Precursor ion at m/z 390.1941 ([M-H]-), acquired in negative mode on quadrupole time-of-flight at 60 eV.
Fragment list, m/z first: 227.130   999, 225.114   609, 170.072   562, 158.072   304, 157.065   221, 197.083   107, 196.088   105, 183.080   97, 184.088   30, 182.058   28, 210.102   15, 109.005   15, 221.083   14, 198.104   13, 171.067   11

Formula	C22H25N5O2
Smiles	C1CCC(c2n[nH]c(-c3ccccc3)n2)CN1C(=O)c1coc(C2CCCC2)n1
